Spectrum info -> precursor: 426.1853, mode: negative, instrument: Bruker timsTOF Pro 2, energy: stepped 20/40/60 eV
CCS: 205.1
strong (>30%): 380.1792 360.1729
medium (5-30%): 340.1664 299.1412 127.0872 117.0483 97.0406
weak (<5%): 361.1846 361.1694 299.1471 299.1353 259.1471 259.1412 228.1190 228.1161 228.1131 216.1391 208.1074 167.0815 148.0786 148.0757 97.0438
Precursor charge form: [M+HCOO]-. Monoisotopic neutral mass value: 381.1864. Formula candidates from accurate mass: C14H23N9O4 (-0.5 ppm), C19H25F2N3O3 (+1.8 ppm), C13H27N5O8 (+3.0 ppm), C27H24FN (-5.7 ppm); 61 CHNOPSFCl formulas within 10 ppm. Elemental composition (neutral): C19H25F2N3O3. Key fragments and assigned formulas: 380.1792 C19H24F2N3O3-; 360.1729 C19H23FN3O3-; 340.1664 C19H22N3O3-; 208.1074 C10H14N3O2-; 127.0872 C6H11N2O-; 117.0483 C4H6FN2O-; 97.0406 C4H5N2O-. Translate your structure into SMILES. O=C(CNC(=O)C1CCN(C(=O)CCc2ccccc2)CC1)NCC(F)F. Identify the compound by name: N-(2,2-difluoroethyl)-2-{[1-(3-phenylpropanoyl)piperidin-4-yl]formamido}acetamide.
